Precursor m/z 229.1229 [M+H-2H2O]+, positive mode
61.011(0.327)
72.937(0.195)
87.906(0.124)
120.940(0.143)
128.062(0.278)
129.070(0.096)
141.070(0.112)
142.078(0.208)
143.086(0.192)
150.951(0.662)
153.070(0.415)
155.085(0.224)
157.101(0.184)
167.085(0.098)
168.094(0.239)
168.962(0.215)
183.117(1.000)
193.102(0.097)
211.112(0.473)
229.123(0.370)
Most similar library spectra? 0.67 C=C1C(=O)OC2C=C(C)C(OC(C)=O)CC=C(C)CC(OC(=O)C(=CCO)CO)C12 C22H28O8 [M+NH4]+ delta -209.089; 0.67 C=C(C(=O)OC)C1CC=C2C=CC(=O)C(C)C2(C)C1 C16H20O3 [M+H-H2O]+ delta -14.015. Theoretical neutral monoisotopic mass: 264.1362. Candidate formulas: C12H21FO5 (-2.1 ppm), C8H17F5N4 (-2.2 ppm), C15H20O4 (+2.2 ppm); 6 CHNOPSFCl formulas within 5 ppm. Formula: C15H20O4. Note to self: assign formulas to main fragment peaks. 211.112 C15H15O+; 183.117 C14H15+; 168.094 C13H12+; 153.070 C12H9+; 128.062 C10H8+. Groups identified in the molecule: lactone; alcohol. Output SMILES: C(=C)(CO)C1C2OC(=O)C(=C)C2C(O)CC1(C)C=C. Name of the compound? Dehydromelitensin. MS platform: Orbitrap ID-X. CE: stepped or merged NCE 20/30/60.
